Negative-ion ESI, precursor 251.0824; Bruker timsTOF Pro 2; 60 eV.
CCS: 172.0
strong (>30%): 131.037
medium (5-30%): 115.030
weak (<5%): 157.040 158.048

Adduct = [M-H]-
Formula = C15H12N2O2
Fragments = 158.048 C9H6N2O-; 115.030 C7H3N2-
Class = Organoheterocyclic compounds > Diazanaphthalenes
Np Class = Alkaloids / Anthranilic acid alkaloids / Quinazoline alkaloids
Smiles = O=c1[nH]c(Cc2ccc(O)cc2)nc2ccccc12
Name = 2-(4-hydroxybenzyl)quinazolin-4(3H)-one
Main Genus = Isaria
